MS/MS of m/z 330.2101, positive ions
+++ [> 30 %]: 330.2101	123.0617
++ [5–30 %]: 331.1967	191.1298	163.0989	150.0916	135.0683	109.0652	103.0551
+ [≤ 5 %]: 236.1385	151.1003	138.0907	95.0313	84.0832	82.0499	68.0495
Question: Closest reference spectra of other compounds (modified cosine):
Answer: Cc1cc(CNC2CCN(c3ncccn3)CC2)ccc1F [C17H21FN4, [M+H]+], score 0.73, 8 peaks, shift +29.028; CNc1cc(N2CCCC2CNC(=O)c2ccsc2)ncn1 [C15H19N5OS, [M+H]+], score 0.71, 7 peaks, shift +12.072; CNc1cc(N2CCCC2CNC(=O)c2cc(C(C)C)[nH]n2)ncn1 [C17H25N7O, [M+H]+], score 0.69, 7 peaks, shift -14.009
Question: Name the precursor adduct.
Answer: [M+H]+
Question: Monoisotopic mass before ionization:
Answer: 329.2016
Question: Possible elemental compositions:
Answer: C12H26F3N5O2 (-3.1 ppm), C18H24FN5 (+3.8 ppm), C13H30F2N3O2P (-4.7 ppm), C14H30ClF2N3O (-5.2 ppm), C13H27N7OS (+9.2 ppm); 15 CHNOPSFCl formulas within 10 ppm
Question: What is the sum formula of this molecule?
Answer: C18H24FN5
Question: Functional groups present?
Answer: secondary amine; benzene ring; pyrrolidine; pyrimidine; aryl fluoride
Question: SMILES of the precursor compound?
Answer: CNc1cc(N2CCCC2CNCc2ccc(F)cc2C)ncn1
Question: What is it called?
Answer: 6-[2-({[(4-fluoro-2-methylphenyl)methyl]amino}methyl)pyrrolidin-1-yl]-N-methylpyrimidin-4-amine
Question: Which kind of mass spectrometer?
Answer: Bruker timsTOF Pro 2
Question: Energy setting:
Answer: stepped 20/40/60 eV
Question: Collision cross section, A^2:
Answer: 257.1
